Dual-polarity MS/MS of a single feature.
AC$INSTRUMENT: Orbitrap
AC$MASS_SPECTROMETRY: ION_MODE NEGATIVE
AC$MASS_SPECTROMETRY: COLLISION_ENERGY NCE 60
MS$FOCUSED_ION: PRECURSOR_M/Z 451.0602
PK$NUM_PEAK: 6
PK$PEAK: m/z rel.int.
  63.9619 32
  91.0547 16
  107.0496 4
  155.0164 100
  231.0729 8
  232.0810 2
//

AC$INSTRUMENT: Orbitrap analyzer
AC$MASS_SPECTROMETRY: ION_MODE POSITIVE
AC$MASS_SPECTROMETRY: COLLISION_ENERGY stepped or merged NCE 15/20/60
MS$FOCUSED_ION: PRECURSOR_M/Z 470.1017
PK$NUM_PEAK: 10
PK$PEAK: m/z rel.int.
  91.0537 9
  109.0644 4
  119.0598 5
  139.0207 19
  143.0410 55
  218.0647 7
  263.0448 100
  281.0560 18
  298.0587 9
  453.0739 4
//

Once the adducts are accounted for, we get 452.0675 from 451.0602 as [M-H]-, 452.0679 from 470.1017 as [M+NH4]+.
Formula: C20H18F2N2O4S2
Fragments: from the [M+NH4]+ precursor, 453.0739 C20H19F2N2O4S2+, 143.0410 C6H5F2N2+, 139.0207 C7H7OS+, 91.0537 C7H7+
Smiles: Cc1ccc(S(=O)(=O)Nc2cc(F)c(F)cc2NS(=O)(=O)c2ccc(C)cc2)cc1
